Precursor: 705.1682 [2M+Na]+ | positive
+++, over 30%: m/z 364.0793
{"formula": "C16H17F2NO3S", "instrument": "Bruker timsTOF Pro 2", "collision_energy": "stepped 20/40/60 eV", "ccs": "243.9"}
